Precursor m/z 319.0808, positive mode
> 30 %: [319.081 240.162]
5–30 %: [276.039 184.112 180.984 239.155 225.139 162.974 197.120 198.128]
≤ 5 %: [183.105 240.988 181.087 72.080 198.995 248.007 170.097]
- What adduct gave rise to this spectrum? [M+H]+
- What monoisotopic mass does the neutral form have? 318.0732
- Proposed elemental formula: C16H19BrN2
- Fragment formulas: 276.039 C14H15BrN+; 240.162 C16H20N2+; 239.155 C16H19N2+; 225.139 C15H17N2+; 184.112 C13H14N+
- Identify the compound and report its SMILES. CCN1CCn2c3c(c4cc(Br)ccc42)CCCC31
- Best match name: Antidepressant agent 1
- Instrument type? Orbitrap ID-X
- Energy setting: 20% (normalized)
